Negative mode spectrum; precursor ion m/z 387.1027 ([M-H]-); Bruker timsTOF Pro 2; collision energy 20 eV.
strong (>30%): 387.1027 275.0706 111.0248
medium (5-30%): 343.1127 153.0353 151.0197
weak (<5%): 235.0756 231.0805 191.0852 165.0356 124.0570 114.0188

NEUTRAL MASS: 388.1104
PRECURSOR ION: C16H20FN2O6S-
FRAGMENTS: 343.1127 C15H20FN2O4S-; 275.0706 C10H15N2O5S-; 235.0756 C8H15N2O4S-; 165.0356 C9H6FO2-; 153.0353 C8H6FO2-; 151.0197 C8H4FO2-; 111.0248 C6H4FO-
NEUTRAL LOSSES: CO2 (carbon dioxide) to 343.1127
FORMULA: C16H21FN2O6S
RDBE: 7
GROUPS: carboxylic acid; amide; sulfonamide; benzene ring; piperidine; aryl fluoride
SMILES: O(CC(=O)N(CC(=O)O)C1CCN(S(C)(=O)=O)CC1)c1ccc(F)cc1
